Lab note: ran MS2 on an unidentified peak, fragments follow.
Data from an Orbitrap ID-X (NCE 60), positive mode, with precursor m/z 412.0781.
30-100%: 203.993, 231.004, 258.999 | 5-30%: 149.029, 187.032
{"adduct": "[M+H]+", "formula": "C20H17N3O3S2", "smiles": "COc1ccc(OC)c(NC(=O)c2sc3nc(-c4cccs4)ccc3c2N)c1"}
